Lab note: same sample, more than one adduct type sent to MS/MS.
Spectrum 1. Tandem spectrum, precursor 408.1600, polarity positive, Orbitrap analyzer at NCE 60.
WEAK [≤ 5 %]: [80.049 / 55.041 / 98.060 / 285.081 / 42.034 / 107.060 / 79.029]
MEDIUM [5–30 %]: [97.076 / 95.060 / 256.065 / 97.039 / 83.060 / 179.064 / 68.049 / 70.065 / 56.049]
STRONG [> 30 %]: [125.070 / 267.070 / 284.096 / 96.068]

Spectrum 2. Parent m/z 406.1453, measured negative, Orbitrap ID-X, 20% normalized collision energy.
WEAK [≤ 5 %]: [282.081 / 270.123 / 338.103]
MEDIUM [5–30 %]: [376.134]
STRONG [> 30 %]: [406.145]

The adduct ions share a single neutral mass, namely 407.1527 from 408.1600 as [M+H]+; 407.1526 from 406.1453 as [M-H]-.
1. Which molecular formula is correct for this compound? C20H21N7OS
2. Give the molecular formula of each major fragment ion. from the [M+H]+ precursor, 284.096 C14H14N5S+; 267.070 C14H11N4S+; 125.070 C6H9N2O+; 97.076 C5H9N2+; 96.068 C5H8N2+
3. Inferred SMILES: Cn1cc(C(CO)Nc2nc(-c3cnccn3)nc3sc4c(c23)CCCC4)cn1
